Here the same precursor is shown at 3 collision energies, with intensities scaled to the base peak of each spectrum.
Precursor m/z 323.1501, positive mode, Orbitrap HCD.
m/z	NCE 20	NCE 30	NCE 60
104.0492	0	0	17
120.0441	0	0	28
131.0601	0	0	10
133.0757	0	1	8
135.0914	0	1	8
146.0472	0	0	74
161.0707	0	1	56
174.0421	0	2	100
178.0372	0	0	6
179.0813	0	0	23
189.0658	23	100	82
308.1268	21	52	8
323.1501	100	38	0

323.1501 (C18H19N4O2+) rules the low-energy spectrum, and 174.0421 (C9H6N2O2+) rules the high-energy one.
Q: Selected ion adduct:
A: [M+H]+
Q: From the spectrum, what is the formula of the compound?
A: C18H18N4O2
Q: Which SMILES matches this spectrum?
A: COc1c2ccc(C(=O)N3CCCc4cnccc43)cc2nn1C
